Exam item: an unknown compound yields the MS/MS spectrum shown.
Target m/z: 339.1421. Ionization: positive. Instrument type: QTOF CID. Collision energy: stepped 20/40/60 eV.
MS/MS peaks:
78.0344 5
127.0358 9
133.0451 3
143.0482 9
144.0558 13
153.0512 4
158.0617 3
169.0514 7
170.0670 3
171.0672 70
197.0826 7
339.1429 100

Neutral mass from [M+H]+: 339.1421 - 1.0073 = 338.1348 Da.
We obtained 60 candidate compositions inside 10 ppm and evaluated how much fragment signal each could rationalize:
C14H14N10O -1.1 ppm, 87%
C19H16F2N4 +1.5 ppm, 95%
C16H17F3N4O -1.8 ppm, 98%
C11H15FN10O2 -4.5 ppm, 94%
Result: C19H16F2N4 (+1.5 ppm, RDBE 13). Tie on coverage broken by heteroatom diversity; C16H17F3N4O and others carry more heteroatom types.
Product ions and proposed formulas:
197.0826 C11H9N4+, loss of C8H8F2
171.0672 C9H7N4+, loss of C10H10F2
169.0514 C9H5N4+, loss of C10H12F2
153.0512 C9H7F2+, loss of C10H10N4
144.0558 C8H6N3+, loss of C11H11F2N
143.0482 C8H5N3+, loss of C11H12F2N
127.0358 C7H5F2+, loss of C12H12N4
Verdict: N#Cc1c(N2CCC(c3ccc(F)c(F)c3)CC2)nc2ccccn12 (formula C19H16F2N4).
